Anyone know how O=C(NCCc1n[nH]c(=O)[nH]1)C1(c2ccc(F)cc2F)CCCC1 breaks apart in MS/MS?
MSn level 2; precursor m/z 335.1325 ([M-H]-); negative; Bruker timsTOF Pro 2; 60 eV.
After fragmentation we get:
#1 149.028 | 31
#2 150.036 | 42 "C8H5FNO-"
#3 162.036 | 10 "C9H5FNO-"
#4 174.072 | 3 "C11H9FN-"
#5 175.044 | 28
#6 176.088 | 4 "C11H11FN-"
#7 177.072 | 4 "C11H10FO-"
#8 184.056 | 7 "C12H7FN-"
#9 186.072 | 12 "C12H9FN-"
#10 189.059 | 4
#11 202.068 | 4
#12 204.083 | 100 "C12H11FNO-"
Collision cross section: 173.3
